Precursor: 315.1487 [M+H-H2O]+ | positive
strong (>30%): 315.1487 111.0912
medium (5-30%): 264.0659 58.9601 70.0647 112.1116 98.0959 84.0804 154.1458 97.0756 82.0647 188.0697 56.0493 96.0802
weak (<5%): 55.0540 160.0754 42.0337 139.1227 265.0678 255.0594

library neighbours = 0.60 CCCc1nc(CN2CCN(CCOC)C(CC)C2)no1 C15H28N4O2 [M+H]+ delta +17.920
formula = C13H24N4O4S
fragments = 112.1116 C7H14N+; 111.0912 C6H11N2+; 98.0959 C6H12N+; 84.0804 C5H10N+; 70.0647 C4H8N+
smiles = Cc1onc(N)c1S(=O)(=O)N1CCN(CC(C)(C)O)C(C)C1
instrument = Orbitrap ID-X
collision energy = stepped or merged NCE 20/60
